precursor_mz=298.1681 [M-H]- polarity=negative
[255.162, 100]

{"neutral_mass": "299.1746", "candidate_formulas": "C8H23ClFN9 (+1.6 ppm), C16H21N5O (+2.6 ppm), C15H26ClN3O (-3.6 ppm), C16H29NS2 (+4.1 ppm), C11H21F4N5 (+6.9 ppm); 16 CHNOPSFCl formulas within 10 ppm", "formula": "C16H21N5O", "fragments": "255.162 C15H19N4-", "smiles": "Cc1cccc2c(N3CCCCC3CNC(N)=O)ncnc12", "instrument": "Bruker timsTOF Pro 2", "collision_energy": "20/40/60 eV combined", "ccs": "173.8"}
